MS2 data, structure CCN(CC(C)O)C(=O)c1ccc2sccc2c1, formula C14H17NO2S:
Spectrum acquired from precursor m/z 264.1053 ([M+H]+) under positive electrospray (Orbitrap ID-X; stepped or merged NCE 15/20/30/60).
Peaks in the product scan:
strong [over 30%]: 86.0963 [C5H12N+] / 151.0212 / 161.0055 [C9H5OS+] | medium [5 to 30%]: 89.0385 / 133.0107 [C8H5S+] / 219.0475 [C12H11O2S+] / 264.1052 [C14H18NO2S+] | weak [up to 5%]: 58.0651 [C3H8N+] / 246.0948 [C14H16NOS+]
